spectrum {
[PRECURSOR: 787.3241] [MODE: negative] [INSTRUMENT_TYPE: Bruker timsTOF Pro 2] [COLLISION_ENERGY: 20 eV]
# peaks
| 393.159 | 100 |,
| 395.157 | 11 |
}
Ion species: [2M-H]-. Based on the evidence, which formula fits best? C20H27ClN2O4. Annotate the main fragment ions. 393.159 C20H26ClN2O4-.
